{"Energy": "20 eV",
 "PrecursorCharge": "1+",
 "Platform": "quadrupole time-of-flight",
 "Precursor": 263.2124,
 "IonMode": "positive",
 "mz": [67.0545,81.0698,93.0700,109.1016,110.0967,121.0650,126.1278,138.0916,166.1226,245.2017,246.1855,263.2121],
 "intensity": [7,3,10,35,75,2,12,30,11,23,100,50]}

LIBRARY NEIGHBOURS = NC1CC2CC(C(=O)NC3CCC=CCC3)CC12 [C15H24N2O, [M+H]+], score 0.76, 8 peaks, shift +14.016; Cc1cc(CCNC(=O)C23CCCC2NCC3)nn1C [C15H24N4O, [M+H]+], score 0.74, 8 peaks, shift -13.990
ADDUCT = [M+H]+
FORMULA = C16H26N2O
FRAGMENTS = 246.1855 C16H24NO+, 245.2017 C16H25N2+, 138.0916 C8H12NO+, 110.0967 C7H12N+, 109.1016 C8H13+
GROUPS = amide, primary amine
SMILES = NC1(C(=O)NC2CC3CCCCC32)CC2(CCC2)C1
